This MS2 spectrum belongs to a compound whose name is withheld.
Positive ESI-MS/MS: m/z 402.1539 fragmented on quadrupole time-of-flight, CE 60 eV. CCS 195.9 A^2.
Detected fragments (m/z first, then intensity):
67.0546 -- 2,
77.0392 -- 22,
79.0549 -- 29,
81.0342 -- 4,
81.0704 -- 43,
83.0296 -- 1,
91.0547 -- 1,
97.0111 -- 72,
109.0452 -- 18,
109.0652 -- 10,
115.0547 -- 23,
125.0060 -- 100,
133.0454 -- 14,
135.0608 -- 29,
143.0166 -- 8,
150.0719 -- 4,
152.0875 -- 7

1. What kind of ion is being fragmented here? [M+H]+
2. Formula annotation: C22H24FNO3S
3. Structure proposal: O=C(NC1CC1c1cccc(F)c1)C1(S(=O)(=O)c2ccccc2)CCCCC1
